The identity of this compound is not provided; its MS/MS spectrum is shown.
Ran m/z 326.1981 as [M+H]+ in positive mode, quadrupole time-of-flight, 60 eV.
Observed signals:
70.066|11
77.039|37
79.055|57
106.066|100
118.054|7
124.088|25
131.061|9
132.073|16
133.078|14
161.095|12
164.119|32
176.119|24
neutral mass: 325.1903
fragments: 176.119 C10H14N3+, 164.119 C9H14N3+, 133.078 C8H9N2+, 131.061 C8H7N2+, 124.088 C6H10N3+, 106.066 C7H8N+, 77.039 C6H5+, 70.066 C4H8N+
formula: C18H23N5O
rdbe: 10
smiles: CN(C)c1ccc(C2CCCN2C(=O)c2cc[nH]c2C2CC2)nn1
